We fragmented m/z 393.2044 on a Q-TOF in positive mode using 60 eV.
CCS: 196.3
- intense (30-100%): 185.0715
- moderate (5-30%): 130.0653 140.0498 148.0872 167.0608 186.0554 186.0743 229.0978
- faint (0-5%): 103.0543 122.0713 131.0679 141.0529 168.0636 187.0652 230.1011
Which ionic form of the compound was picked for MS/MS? [M+H]+
Neutral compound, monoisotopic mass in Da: 392.1961
Q: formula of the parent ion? C21H25N6O2+
Label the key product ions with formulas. 186.0554 C11H8NO2+; 185.0715 C11H9N2O+; 167.0608 C11H7N2+; 140.0498 C10H6N+; 130.0653 C9H8N+
m/z 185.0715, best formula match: C11H9N2O+
To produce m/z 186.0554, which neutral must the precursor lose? C10H17N5
Chemical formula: C21H24N6O2
Unsaturation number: 13
What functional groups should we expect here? amide; phenol; tertiary amine; aniline nitrogen; benzene ring; pyridine; piperazine
Annotated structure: Cc1c(C(=O)NCCN2CCN(c3ncccn3)CC2)c(O)nc2ccccc12
